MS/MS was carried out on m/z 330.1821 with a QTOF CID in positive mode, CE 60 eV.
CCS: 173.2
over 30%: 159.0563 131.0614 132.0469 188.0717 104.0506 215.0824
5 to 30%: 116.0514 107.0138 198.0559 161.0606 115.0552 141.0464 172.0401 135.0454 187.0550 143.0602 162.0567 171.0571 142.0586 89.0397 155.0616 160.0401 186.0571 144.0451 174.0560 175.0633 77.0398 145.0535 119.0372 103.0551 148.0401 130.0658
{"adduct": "[M+H]+", "formula": "C18H23N3O3", "smiles": "c1c(-c2n[nH]cc2CN2CCCOC(C)C2)ccc2c1OCCO2"}
